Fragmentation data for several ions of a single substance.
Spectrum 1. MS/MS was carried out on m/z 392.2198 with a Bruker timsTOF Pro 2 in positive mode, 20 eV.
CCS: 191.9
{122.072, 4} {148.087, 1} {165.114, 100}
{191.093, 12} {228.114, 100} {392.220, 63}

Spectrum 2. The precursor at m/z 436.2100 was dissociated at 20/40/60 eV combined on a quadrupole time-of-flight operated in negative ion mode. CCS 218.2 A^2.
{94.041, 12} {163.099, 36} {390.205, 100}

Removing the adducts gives 391.2125 from 392.2198 as [M+H]+; 391.2118 from 436.2100 as [M+HCOO]-.
Formula: C21H25N7O
Fragments: from the [M+HCOO]- precursor, 390.205 C21H24N7O-, 163.099 C8H11N4-, 94.041 C4H4N3-
Name: N-[5-ethyl-1-(3-methylphenyl)-1H-pyrazol-4-yl]-4-(pyridazin-3-yl)piperazine-1-carboxamide
Smiles: CCc1c(NC(=O)N2CCN(c3cccnn3)CC2)cnn1-c1cccc(C)c1
